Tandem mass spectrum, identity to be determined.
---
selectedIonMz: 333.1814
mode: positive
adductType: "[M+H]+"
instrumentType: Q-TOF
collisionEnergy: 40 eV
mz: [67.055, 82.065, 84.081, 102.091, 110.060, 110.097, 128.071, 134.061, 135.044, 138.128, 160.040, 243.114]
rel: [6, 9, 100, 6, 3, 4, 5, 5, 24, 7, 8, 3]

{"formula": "C18H24N2O4", "smiles": "C(=O)(O)c1cccc(CNC(=O)N2CCC(OC3CCC3)CC2)c1"}
